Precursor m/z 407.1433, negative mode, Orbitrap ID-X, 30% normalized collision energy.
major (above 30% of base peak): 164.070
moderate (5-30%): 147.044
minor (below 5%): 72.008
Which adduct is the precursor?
[M-H]-
Molecular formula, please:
C23H24N2O3S
Key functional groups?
carboxylic acid, amide, benzene ring, thiazole
Resolved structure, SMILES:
c1(CC(NC(=O)Cc2csc(-c3ccc(C(C)C)cc3)n2)C(=O)O)ccccc1
